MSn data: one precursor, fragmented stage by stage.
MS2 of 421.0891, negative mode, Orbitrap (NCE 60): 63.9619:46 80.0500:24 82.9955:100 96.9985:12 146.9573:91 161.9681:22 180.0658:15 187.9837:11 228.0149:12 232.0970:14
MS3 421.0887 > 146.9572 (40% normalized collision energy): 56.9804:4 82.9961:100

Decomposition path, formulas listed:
C19H21N2O5S2- -(C15H18N2O3)-> C4H3O2S2-
ADDUCT	[M-H]-
FORMULA	C19H22N2O5S2
SMILES	COc1cc(OC)cc(C(=O)N2CC3CC2CC3NS(=O)(=O)c2cccs2)c1
